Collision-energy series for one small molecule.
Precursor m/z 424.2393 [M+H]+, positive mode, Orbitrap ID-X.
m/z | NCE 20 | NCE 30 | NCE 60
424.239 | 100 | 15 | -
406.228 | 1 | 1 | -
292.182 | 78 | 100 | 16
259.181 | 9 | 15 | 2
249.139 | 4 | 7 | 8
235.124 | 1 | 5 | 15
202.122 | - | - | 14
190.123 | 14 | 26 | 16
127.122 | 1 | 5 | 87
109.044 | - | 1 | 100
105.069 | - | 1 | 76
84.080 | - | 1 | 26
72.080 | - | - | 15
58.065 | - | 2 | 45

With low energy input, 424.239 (C25H31FN3O2+) is the prominent product ion; with high energy input, 109.044 (C7H6F+) is.
fragments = 292.182 C16H23FN3O+, 259.181 C16H23N2O+, 235.124 C13H16FN2O+, 202.122 C13H16NO+, 190.123 C12H16NO+, 127.122 C7H15N2+, 109.044 C7H6F+, 105.069 C8H9+
formula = C25H30FN3O2
name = 1-[(4-FLUOROPHENYL)METHYL]-3-{4-[2-(3-METHYLPHENYL)ACETYL]-1,4-DIAZEPAN-1-YL}PYRROLIDIN-2-ONE
smiles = Cc1cccc(CC(=O)N2CCCN(C3CCN(Cc4ccc(F)cc4)C3=O)CC2)c1
